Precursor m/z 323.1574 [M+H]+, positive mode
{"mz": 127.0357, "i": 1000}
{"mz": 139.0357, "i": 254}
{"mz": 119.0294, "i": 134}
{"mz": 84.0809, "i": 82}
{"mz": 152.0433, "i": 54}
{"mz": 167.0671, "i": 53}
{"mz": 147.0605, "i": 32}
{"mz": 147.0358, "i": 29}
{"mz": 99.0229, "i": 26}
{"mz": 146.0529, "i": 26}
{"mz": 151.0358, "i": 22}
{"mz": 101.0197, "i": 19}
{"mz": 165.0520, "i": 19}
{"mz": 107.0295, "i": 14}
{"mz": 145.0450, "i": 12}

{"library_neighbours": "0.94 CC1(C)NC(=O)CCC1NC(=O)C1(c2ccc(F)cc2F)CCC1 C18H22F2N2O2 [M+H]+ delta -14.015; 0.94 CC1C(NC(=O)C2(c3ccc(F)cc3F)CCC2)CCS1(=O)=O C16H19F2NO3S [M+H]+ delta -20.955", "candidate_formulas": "C12H26N4O2S2 (+1.3 ppm), C17H20F2N2O2 (+2.6 ppm), C7H21F3N8OS (-3.1 ppm), C14H27ClN2O2S (+6.0 ppm), C12H18F4N6 (-8.6 ppm); 38 CHNOPSFCl formulas within 10 ppm", "formula": "C17H20F2N2O2", "groups": "amide; lactam; benzene ring; aryl fluoride", "smiles": "O=C1NCCCCC1NC(=O)C1(c2ccc(F)cc2F)CCC1", "name": "1-(2,4-difluorophenyl)-N-(2-oxoazepan-3-yl)cyclobutane-1-carboxamide", "instrument": "Bruker timsTOF Pro 2", "collision_energy": "60 eV", "ccs": "171.8"}
